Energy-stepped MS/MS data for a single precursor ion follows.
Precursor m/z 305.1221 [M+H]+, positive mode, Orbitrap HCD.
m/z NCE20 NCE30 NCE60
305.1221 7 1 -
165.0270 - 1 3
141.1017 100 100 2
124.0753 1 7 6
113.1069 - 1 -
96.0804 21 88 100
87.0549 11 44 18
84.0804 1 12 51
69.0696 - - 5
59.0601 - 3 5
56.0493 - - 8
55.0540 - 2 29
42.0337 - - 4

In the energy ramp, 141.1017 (C7H13N2O+) starts as the base peak and 96.0804 (C6H10N+) ends as it.
{"fragments": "141.1017 C7H13N2O+; 96.0804 C6H10N+; 87.0549 C3H7N2O+; 84.0804 C5H10N+; 55.0540 C4H7+", "formula": "C12H15F3N4O2", "smiles": "NC(=O)CN1CCC(Oc2nccc(C(F)(F)F)n2)CC1"}
